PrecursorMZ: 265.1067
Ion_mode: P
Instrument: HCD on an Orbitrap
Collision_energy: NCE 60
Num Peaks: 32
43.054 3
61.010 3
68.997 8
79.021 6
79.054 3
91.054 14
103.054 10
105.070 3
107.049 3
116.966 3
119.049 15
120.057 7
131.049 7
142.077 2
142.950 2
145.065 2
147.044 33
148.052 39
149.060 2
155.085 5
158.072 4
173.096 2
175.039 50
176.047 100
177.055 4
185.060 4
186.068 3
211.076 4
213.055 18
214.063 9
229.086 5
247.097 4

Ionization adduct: [M+H]+. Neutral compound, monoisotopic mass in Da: 264.0998. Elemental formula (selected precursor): C14H17O5+. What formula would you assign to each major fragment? 176.047 C10H8O3+; 175.039 C10H7O3+; 148.052 C9H8O2+. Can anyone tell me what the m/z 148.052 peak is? C9H8O2+. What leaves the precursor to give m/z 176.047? C4H9O2. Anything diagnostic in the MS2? 91.054 = benzyl/tropylium. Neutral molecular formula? C14H16O5. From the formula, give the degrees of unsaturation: 7. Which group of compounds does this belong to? Coumarins and derivatives. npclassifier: Shikimates and Phenylpropanoids; Coumarins; Simple coumarins. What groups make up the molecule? phenol; alcohol; benzene ring. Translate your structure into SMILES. c1(O)cc2oc(=O)ccc2cc1CC(O)C(C)(C)O. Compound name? (+)-Peusedanol.
